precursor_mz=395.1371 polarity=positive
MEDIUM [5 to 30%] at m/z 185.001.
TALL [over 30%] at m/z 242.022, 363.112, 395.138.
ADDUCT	[M+H]+
NEUTRAL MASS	394.1295
CANDIDATE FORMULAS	C10H16F6N8O2 (-0.6 ppm), C19H23ClN2O5 (+0.7 ppm), C20H27ClN2S2 (-1.5 ppm), C17H22N4O5S (-3.2 ppm), C23H23ClN2S (+7.0 ppm); 157 CHNOPSFCl formulas within 10 ppm
FORMULA	C19H23ClN2O5
PRECURSOR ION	C19H24ClN2O5+
NEUTRAL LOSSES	CH4O (methanol) to 363.112
RDBE	9
SMILES	COc1cc(C(=O)N2CC3CC4CC3C2C4OC)cc(Cl)c1OCC(N)=O
INSTRUMENT	Bruker timsTOF Pro 2
COLLISION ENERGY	20 eV
CCS	190.9
